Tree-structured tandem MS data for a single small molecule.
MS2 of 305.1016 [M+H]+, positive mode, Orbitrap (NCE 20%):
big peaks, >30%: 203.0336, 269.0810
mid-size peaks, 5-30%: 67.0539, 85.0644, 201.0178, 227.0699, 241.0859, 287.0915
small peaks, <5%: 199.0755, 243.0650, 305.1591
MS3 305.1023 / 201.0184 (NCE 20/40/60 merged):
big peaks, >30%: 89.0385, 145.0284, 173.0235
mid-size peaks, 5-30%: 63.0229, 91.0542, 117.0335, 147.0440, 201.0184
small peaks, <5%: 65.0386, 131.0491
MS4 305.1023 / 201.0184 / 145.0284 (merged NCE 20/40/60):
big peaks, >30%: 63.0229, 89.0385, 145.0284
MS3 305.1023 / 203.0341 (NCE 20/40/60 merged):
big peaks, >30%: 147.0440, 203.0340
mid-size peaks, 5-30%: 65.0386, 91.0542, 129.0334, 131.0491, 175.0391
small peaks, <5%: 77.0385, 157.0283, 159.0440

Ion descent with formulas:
C16H17O6+, minus C5H12O2 gives C11H5O4+, minus C2O2 gives C9H5O2+
C16H17O6+, minus C5H10O2 gives C11H7O4+
Formula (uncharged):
C16H16O6
Is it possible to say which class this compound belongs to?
Phenylpropanoids and polyketides > Coumarins and derivatives > Furanocoumarins
Name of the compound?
Heraclenol
Give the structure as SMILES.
OC(C)(C)C(O)COc1c2occc2cc2ccc(=O)oc12
Occurs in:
Skimmia laureola, Rhadinothamnus rudis, Metrodorea flavida, Decatropis bicolor, among others
